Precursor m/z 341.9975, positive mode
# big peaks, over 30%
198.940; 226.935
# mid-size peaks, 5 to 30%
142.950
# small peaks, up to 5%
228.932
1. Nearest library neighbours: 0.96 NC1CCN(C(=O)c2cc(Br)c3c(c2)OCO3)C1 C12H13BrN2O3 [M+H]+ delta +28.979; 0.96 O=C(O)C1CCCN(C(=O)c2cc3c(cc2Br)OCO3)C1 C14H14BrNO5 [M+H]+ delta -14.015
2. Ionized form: [M+H]+
3. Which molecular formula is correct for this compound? C13H12BrNO5
4. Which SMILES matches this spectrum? O=C(O)C1CCCN1C(=O)c1cc(Br)c2c(c1)OCO2
5. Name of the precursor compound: (2R)-1-(7-bromo-1,3-dioxaindane-5-carbonyl)pyrrolidine-2-carboxylic acid
6. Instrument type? Bruker timsTOF Pro 2
7. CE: 40 eV
8. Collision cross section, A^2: 166.0
